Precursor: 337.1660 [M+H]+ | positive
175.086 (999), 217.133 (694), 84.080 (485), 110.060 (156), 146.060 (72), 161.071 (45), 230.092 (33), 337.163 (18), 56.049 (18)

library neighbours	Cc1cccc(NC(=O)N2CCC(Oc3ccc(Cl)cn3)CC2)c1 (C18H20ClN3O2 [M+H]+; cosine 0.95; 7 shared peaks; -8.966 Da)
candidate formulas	C19H20N4O2 (+0.3 ppm), C15H25FO7 (+0.9 ppm), C9H18F2N10O2 (+1.5 ppm); 23 CHNOPSFCl formulas within 5 ppm
formula	C19H20N4O2
fragments	217.133 C13H17N2O+, 175.086 C10H11N2O+, 146.060 C9H8NO+, 110.060 C6H8NO+, 84.080 C5H10N+
smiles	Cc1cccc(NC(=O)N2CCC(Oc3ncccc3C#N)CC2)c1
instrument	Orbitrap ID-X
collision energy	NCE 20
